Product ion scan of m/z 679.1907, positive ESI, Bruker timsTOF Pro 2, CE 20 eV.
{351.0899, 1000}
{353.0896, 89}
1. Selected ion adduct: [2M+Na]+
2. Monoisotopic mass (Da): 328.1005
3. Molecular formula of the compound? C13H17FN4O3S
